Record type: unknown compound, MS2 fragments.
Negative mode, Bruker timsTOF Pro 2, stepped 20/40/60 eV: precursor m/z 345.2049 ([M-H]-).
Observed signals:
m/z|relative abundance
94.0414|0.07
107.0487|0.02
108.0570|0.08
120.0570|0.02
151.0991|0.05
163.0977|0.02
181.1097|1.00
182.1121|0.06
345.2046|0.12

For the [M-H]- case the neutral comes to 345.2049 + 1.0073 = 346.2122 Da.
Taking C17H26N6O2 from the 28 candidates at 10 ppm (+1.3 ppm error, RDBE 8).
With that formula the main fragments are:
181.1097 C8H13N4O-, loss of C9H12N2O
151.0991 C7H11N4-, loss of C10H14N2O2
108.0570 C5H6N3-, loss of C12H19N3O2
94.0414 C4H4N3-, loss of C13H21N3O2
Verdict: CCn1nc(C)c(CC(=O)N(C)CC2OCCC2c2ncn[nH]2)c1C (formula C17H26N6O2).
